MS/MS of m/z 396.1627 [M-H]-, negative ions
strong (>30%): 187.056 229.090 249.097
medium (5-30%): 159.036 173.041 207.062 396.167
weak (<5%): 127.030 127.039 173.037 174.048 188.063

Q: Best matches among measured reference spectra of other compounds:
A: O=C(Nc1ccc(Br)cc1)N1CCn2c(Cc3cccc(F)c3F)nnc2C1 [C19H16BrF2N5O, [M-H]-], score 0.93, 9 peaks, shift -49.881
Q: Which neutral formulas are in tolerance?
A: C15H23N7O6 (-2.5 ppm), C15H25F6NO4 (+3.0 ppm), C21H21F2N5O (-3.6 ppm), C15H29ClFN5O2S (-3.7 ppm), C21H32ClNS2 (+8.8 ppm); 97 CHNOPSFCl formulas within 10 ppm
Q: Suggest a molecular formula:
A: C21H21F2N5O
Q: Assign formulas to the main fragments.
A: 249.097 C12H11F2N4-, 188.063 C10H7FN3-, 159.036 C9H4FN2-
Q: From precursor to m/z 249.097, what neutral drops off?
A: C9H9NO
Q: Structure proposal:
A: c12nnc(Cc3cccc(F)c3F)n1CCN(C(=O)NCCc1ccccc1)C2
Q: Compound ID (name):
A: 3-[(2,3-difluorophenyl)methyl]-N-(2-phenylethyl)-5H,6H,7H,8H-[1,2,4]triazolo[4,3-a]pyrazine-7-carboxamide
Q: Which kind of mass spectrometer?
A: Bruker timsTOF Pro 2
Q: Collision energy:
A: 20/40/60 eV combined
Q: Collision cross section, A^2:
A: 194.2
